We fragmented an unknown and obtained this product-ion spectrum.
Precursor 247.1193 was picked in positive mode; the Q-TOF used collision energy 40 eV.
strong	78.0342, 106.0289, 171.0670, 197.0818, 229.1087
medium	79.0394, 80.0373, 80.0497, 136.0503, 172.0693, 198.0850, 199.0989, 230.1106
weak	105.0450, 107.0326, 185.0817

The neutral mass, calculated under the [M+H]+ assumption, is 247.1193 - 1.0073 = 246.1120 Da.
A 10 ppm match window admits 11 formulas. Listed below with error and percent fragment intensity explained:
C12H14N4O2 +1.4 ppm, 79%
C9H15FN4O3 -3.2 ppm, 44%
C10H19N2O3P -5.3 ppm, 77%
C11H19ClN2O2 -6.0 ppm, 49%
C11H18O6 +6.8 ppm, 46%
Parsimony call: C12H14N4O2 (+1.4 ppm, RDBE 8) beats C10H19N2O3P, which covers the fragments equally but needs more heteroatom kinds.
Fragment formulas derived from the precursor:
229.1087 C12H13N4O+, loss of water (H2O)
199.0989 C11H11N4+, loss of CH4O2
197.0818 C11H9N4+, loss of CH6O2
171.0670 C9H7N4+, loss of C3H8O2
136.0503 C6H6N3O+, loss of C6H9NO
106.0289 C6H4NO+, loss of C6H11N3O
80.0497 C5H6N+, loss of C7H9N3O2
80.0373 C4H4N2+, loss of C8H11N2O2
78.0342 C5H4N+, loss of C7H11N3O2
Fragment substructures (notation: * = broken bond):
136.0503 *CCn1ccc(NC(*)=O)n1
106.0289 *C(=O)c1cccnc1
80.0497 *c1cccnc1
80.0373 *Cn1ccc(*)n1
Confirmed: COCCn1ccc(NC(=O)c2cccnc2)n1 (C12H14N4O2).
